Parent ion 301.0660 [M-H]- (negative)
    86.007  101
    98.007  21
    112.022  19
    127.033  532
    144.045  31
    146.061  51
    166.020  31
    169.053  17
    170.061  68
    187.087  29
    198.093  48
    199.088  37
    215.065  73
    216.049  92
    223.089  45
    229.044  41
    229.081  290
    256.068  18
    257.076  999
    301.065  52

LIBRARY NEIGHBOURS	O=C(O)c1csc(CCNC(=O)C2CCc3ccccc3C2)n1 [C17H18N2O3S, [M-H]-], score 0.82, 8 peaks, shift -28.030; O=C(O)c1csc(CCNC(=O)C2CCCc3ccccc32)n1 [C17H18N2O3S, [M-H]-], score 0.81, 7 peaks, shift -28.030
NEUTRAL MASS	302.0725
FORMULA	C15H14N2O3S
NEUTRAL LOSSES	CO2 (carbon dioxide) to 257.076
SMILES	O=C(O)c1csc(CCNC(=O)C2Cc3ccccc32)n1
NAME	2-[2-({bicyclo[4.2.0]octa-1,3,5-trien-7-yl}formamido)ethyl]-1,3-thiazole-4-carboxylic acid
INSTRUMENT	Bruker timsTOF Pro 2
COLLISION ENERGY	stepped 20/40/60 eV
CCS	172.2
